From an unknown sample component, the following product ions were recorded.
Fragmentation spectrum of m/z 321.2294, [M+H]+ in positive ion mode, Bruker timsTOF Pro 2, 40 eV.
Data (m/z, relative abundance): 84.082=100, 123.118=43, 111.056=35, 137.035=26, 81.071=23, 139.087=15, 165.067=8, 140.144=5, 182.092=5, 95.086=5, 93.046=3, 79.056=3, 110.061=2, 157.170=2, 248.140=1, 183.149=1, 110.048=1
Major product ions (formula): 123.118 C9H15+, 111.056 C5H7N2O+, 84.082 C5H10N+
Peak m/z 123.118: C9H15+
Proposed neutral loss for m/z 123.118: C8H14N4O2
What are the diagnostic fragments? 84.082 = tetrahydropyridinium (piperidine type)
What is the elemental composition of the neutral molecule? C17H28N4O2
Top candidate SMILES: CCOc1ncccc1NC(=O)NC1CC(C)(C)NC(C)(C)C1
